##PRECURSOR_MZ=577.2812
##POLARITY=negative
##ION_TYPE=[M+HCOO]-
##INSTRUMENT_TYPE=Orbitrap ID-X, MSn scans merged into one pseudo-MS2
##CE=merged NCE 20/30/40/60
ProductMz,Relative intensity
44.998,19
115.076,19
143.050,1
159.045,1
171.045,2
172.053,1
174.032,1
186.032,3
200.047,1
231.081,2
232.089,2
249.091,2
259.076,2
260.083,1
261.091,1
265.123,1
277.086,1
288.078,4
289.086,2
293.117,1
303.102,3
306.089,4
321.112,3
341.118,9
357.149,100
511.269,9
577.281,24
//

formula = C30H41FO7
precursor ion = C31H42FO9-
rdbe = 10
class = Pregnane steroids
smiles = CC(C)(C)CC(=O)OCC(=O)C12OC(C)(C)OC1CC1C3CCC4=CC(=O)C=CC4(C)C3(F)C(O)CC12C
name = Triamcinolone hexacetonide
